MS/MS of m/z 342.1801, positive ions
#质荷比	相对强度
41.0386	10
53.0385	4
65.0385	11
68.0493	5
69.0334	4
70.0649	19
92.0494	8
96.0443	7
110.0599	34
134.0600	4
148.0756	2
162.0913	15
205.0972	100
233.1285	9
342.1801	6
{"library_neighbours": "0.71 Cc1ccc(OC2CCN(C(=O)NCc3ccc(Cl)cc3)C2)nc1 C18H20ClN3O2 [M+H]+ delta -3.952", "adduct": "[M+H]+", "neutral_mass": "341.1739", "candidate_formulas": "C19H26ClF2N (+1.9 ppm), C19H23N3O3 (-3.3 ppm), C17H22F3N3O (+3.9 ppm); 19 CHNOPSFCl formulas within 5 ppm", "formula": "C19H23N3O3", "diagnostic_ions": "70.0649 = pyrrolinium (proline/pyrrolidine immonium)", "rdbe": "10", "smiles": "CCOc1ccccc1NC(=O)N1CCC(Oc2ccc(C)cn2)C1", "instrument": "Orbitrap ID-X, MSn scans merged into one pseudo-MS2", "collision_energy": "merged NCE 20/30/40/60"}
